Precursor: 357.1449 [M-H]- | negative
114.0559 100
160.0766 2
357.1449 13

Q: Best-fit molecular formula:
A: C19H22N2O5
Q: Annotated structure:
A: C(=O)(O)C1CCCN1C(=O)Cc1ccc(OCc2c(C)noc2C)cc1
Q: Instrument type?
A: Bruker timsTOF Pro 2
Q: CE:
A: 20/40/60 eV combined
Q: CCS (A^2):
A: 187.1
